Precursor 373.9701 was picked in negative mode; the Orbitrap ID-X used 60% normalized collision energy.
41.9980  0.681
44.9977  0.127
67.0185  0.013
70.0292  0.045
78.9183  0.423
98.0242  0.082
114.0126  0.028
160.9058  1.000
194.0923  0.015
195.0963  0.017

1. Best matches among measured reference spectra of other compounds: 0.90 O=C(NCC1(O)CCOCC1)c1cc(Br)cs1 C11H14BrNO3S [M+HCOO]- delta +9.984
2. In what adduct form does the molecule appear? [M+HCOO]-
3. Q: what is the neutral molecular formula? C12H12BrNO3S
4. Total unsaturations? 7
5. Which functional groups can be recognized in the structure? amide; alcohol; furan; thiophene; aryl bromide
6. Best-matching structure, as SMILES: CC(O)(CNC(=O)c1cc(Br)cs1)c1ccco1
